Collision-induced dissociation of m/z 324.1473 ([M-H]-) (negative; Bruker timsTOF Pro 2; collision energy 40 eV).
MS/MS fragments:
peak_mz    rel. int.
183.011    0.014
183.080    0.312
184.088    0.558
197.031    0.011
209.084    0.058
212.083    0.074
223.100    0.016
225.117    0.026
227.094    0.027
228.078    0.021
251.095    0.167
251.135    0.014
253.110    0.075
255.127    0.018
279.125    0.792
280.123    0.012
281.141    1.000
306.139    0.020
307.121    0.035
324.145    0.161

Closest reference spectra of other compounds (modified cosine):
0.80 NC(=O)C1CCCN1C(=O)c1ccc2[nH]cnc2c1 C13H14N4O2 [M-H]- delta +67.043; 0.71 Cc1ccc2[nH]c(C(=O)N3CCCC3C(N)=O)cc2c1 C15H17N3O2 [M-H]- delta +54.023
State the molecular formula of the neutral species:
C17H19N5O2
Losses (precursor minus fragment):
CHNO (isocyanic acid) to 281.141, CH3NO (formamide (or NH3 + CO)) to 279.125
Translate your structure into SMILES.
NC(=O)C1CCCN1C(=O)c1ccc(-c2nc(C3CC3)n[nH]2)cc1
